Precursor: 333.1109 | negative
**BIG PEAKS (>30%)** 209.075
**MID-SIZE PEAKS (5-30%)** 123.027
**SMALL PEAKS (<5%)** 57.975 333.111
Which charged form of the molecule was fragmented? [M-H]-. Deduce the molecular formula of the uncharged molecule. C17H22N2OS2. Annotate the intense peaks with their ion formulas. 209.075 C10H13N2OS-; 123.027 C7H7S-; 57.975 CNS-. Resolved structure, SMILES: O=C1C(CSCc2ccccc2)NC(=S)N1C1CCCCC1. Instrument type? Orbitrap ID-X. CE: NCE 20%.
